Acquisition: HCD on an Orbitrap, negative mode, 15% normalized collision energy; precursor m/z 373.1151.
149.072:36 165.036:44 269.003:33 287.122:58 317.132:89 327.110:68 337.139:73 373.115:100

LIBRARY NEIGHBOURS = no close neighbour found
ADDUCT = [M+Cl]-
CANDIDATE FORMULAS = C10H23N6O5P (-3.1 ppm), C9H22ClF3N6O2 (+3.6 ppm), C18H27O2PS (-3.7 ppm), C17H20F2N2O3 (+4.4 ppm); 25 CHNOPSFCl formulas within 5 ppm
FORMULA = C17H20F2N2O3
FRAGMENTS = 337.139 C17H19F2N2O3-; 317.132 C17H18FN2O3-; 149.072 C8H9N2O-
SMILES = C1OCC1(NC(=O)C1CCC(=O)N1C(C)C)c1c(F)cccc1F
